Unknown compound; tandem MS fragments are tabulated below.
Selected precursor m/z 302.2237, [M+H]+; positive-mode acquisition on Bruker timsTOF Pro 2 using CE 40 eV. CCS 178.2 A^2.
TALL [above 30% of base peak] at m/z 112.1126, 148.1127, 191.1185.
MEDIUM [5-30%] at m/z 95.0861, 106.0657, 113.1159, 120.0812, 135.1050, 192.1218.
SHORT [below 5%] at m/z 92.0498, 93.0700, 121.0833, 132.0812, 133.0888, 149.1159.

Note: [M+H]+ assumed; M = 302.2237 - 1.0073 = 301.2164 Da.
Candidate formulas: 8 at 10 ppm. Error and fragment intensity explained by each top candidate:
C15H28FN3O2 -0.4 ppm, 43%
C18H27N3O +3.4 ppm, 92%
C11H24FN9 +8.5 ppm, 68%
In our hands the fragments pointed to C18H27N3O: +3.4 ppm, RDBE 7.
Going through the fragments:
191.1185 C11H15N2O+, loss of C7H13N
148.1127 C10H14N+, loss of C8H14N2O
135.1050 C9H13N+, loss of C9H15N2O
120.0812 C8H10N+, loss of C10H18N2O
112.1126 C7H14N+, loss of C11H14N2O
106.0657 C7H8N+, loss of C11H20N2O
95.0861 C7H11+, loss of C11H17N3O
Matched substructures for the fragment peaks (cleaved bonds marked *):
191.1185 *C(=O)NCC(c1cccnc1)C(C)C
148.1127 *CC(c1cccnc1)C(C)C
135.1050 *C(c1cccnc1)C(C)C
112.1126 *N1CC2CCCC2C1
Matched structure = N-[3-methyl-2-(pyridin-3-yl)butyl]-octahydrocyclopenta[c]pyrrole-2-carboxamide, C18H27N3O, CC(C)C(CNC(=O)N1CC2CCCC2C1)c1cccnc1
